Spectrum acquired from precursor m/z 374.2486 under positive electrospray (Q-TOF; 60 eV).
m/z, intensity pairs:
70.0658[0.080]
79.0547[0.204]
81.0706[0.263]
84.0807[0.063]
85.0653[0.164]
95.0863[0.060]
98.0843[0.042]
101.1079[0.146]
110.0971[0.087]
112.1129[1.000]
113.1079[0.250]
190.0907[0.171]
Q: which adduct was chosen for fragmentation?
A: [M+H]+
Q: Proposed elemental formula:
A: C18H35N3O3S
Q: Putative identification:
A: 1-methyl-4-({4-methyl-1-[(oxan-2-yl)methanesulfonyl]piperidin-4-yl}methyl)piperazine
Q: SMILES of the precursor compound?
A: CN1CCN(CC2(C)CCN(S(=O)(=O)CC3CCCCO3)CC2)CC1
